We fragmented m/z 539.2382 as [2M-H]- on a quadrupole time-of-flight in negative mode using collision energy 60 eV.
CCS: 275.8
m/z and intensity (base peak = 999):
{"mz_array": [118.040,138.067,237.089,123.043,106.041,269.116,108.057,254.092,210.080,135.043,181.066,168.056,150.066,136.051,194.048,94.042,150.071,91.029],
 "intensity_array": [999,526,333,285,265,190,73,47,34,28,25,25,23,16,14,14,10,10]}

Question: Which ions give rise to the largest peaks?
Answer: 269.116 C13H13N6O-; 237.089 C12H9N6-; 138.067 C6H8N3O-; 118.040 C6H4N3-; 106.041 C5H4N3-
Question: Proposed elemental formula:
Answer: C13H14N6O
Question: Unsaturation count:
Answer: 10
Question: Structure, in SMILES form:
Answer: COC1CC(c2ncn[nH]2)N(c2ccc(C#N)nc2)C1
